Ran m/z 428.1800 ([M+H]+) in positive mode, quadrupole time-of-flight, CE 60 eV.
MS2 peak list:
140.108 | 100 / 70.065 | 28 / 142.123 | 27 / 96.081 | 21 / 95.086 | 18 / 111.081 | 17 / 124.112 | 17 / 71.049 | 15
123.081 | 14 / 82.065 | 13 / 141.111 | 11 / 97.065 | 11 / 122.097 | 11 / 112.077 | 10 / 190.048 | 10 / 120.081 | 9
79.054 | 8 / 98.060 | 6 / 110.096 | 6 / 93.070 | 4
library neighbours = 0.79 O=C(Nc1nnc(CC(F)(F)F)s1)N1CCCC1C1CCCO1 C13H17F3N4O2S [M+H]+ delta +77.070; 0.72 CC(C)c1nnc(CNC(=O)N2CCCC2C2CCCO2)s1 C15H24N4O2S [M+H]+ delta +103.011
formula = C20H24F3N3O4
name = N-{2-oxo-1-[3-(trifluoromethoxy)phenyl]pyrrolidin-3-yl}-2-(oxolan-2-yl)pyrrolidine-1-carboxamide
smiles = O=C1C(NC(=O)N2CCCC2C2CCCO2)CCN1c1cccc(OC(F)(F)F)c1
